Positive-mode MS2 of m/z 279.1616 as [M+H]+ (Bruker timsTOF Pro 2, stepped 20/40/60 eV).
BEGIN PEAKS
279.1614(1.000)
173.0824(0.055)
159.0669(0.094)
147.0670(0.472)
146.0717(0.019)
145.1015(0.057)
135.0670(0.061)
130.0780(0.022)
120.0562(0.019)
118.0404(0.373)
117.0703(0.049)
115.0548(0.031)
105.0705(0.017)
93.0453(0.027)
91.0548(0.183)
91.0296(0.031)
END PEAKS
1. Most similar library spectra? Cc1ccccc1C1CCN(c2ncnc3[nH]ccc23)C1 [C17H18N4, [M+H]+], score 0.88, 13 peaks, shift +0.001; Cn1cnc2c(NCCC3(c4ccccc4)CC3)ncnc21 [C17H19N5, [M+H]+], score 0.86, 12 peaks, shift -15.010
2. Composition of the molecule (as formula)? C17H18N4
3. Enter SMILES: CCC1(c2ccccc2)CN(c2ncnc3[nH]ccc23)C1
4. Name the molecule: 3-ethyl-3-phenyl-1-{7H-pyrrolo[2,3-d]pyrimidin-4-yl}azetidine
